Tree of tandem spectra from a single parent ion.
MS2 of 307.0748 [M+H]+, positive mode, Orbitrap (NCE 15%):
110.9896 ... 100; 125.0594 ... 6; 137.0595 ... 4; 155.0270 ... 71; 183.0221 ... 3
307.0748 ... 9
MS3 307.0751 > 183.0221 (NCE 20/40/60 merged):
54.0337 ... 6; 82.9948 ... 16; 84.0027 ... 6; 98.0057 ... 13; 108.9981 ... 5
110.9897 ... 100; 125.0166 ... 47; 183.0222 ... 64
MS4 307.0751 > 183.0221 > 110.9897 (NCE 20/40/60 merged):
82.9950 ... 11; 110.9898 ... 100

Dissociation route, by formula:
C14H15N2O4S+ -(C7H8O2)-> C7H7N2O2S+ -(C2H4N2O)-> C5H3OS+
FORMULA: C14H14N2O4S
SMILES: COc1ccccc1OCC(=O)NNC(=O)c1cccs1
